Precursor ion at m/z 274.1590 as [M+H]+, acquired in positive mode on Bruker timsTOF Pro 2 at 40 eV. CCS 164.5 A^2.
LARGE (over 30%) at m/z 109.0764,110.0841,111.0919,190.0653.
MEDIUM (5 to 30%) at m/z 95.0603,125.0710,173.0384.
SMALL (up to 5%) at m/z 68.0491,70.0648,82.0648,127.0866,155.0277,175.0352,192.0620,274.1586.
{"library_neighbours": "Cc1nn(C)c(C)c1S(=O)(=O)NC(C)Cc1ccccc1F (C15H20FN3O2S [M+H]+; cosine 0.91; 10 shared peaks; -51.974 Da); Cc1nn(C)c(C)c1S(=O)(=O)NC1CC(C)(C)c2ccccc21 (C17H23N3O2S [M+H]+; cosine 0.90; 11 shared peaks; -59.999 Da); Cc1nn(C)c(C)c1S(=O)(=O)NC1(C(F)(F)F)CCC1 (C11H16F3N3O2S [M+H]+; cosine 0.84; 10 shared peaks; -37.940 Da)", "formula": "C12H23N3O2S", "groups": "sulfonamide, pyrazole", "smiles": "n1(C)nc(C)c(S(=O)(=O)NC(C)C(C)(C)C)c1C", "name": "N-(3,3-dimethylbutan-2-yl)-1,3,5-trimethyl-1H-pyrazole-4-sulfonamide"}
